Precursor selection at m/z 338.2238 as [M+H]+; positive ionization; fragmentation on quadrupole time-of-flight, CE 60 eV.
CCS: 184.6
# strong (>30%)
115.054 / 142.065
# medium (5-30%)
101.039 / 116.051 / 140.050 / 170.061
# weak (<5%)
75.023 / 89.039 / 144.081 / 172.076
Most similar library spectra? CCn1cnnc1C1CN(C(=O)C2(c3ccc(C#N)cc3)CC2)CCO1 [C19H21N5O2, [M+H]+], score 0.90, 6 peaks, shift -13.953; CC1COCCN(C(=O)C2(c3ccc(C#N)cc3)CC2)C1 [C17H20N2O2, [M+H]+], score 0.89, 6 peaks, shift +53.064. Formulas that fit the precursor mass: C20H32ClNO (-2.1 ppm), C21H27N3O (+3.3 ppm), C13H31N5O3S (+5.2 ppm), C16H27F4N3 (+7.2 ppm), C15H32ClN3O3 (+9.8 ppm); 16 CHNOPSFCl formulas within 10 ppm. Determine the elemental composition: C21H27N3O. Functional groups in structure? amide; tertiary amine; benzene ring; pyridine. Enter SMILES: Cc1nc2ccccc2cc1C(=O)N1CCCN(C2CCCC2)CC1. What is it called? 3-(4-cyclopentyl-1,4-diazepane-1-carbonyl)-2-methylquinoline.
